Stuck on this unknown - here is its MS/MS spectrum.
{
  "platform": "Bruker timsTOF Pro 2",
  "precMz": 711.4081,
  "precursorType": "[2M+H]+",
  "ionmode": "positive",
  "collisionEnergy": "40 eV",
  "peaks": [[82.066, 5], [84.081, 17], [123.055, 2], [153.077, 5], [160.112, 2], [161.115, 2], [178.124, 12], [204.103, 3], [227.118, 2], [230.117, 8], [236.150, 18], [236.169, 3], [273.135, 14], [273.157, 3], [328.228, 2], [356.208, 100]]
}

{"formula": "C19H25N5O2", "name": "2-methyl-6-phenyl-4-[1-(piperidin-4-yl)-1H-1,2,3-triazole-4-carbonyl]morpholine", "smiles": "CC1CN(C(=O)c2cn(C3CCNCC3)nn2)CC(c2ccccc2)O1"}
